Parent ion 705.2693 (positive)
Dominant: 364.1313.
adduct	[2M+Na]+
neutral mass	341.1409
formula	C15H23N3O4S
instrument	Bruker timsTOF Pro 2
collision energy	20 eV
ccs	257.3
